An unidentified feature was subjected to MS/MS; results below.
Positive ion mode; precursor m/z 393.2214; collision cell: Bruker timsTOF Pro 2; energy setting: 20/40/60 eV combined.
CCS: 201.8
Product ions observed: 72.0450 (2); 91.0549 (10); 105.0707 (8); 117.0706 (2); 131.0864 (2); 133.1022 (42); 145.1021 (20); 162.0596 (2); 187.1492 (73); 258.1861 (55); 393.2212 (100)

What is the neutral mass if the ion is [M+H]+? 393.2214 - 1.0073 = 392.2141 Da.
Taking C21H32N2O3S from the 61 candidates at 10 ppm (+1.9 ppm error, RDBE 7).
Diagnostic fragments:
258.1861 C17H24NO+, loss of C4H9NO2S
187.1492 C14H19+, loss of C7H14N2O3S
145.1021 C11H13+, loss of C10H20N2O3S
133.1022 C10H13+, loss of C11H20N2O3S
91.0549 C7H7+, loss of C14H26N2O3S; benzyl/tropylium
Annotated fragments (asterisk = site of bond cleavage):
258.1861 *CCNC(=O)C1(c2ccc(C(C)C)cc2)CCCC1
187.1492 *C1(c2ccc(C(C)C)cc2)CCCC1
145.1021 *c1ccc(C2(*)CCCC2)cc1
Assigned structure CC(C)c1ccc(C2(C(=O)NCCN3CCS(=O)(=O)CC3)CCCC2)cc1; molecular formula C21H32N2O3S.
